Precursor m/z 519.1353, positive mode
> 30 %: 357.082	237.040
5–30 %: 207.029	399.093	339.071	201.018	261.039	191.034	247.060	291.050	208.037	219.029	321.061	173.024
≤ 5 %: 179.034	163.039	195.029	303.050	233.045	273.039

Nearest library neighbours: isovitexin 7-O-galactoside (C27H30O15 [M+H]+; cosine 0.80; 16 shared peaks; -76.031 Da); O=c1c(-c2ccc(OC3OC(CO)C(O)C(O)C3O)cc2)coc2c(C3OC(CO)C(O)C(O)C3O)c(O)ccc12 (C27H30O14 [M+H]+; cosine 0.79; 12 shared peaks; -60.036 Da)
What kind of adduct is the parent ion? [M+H]+
Empirical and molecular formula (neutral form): C21H26O15
Neutral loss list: C6H10O5 (an anhydrohexose) to 357.082, C6H12O6 (a hexose) to 339.071
Which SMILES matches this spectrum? O=c1ccc2c(O)c(C3OC(CO)C(O)C(O)C3O)c(O)c(OC3OC(CO)C(O)C(O)C3O)c2o1
MS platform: Orbitrap ID-X, MSn scans merged into one pseudo-MS2
Energy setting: stepped or merged NCE 15/20/40/60
